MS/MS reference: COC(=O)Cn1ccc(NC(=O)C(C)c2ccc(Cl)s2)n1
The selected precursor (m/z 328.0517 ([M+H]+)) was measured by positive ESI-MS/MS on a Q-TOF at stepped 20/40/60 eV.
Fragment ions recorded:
96.056 279
109.011 250
110.019 290
122.035 353
144.988 999
182.056 163
328.052 577
